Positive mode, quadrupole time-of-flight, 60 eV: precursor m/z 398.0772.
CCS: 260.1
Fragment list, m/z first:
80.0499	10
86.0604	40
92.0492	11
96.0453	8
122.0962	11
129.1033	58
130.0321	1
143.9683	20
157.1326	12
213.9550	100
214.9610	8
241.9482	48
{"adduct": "[M+H]+", "formula": "C17H20ClN3O2S2", "smiles": "O=C(Cc1csc(-c2ccc(Cl)s2)n1)N1CCC(N2CCC(O)C2)C1"}
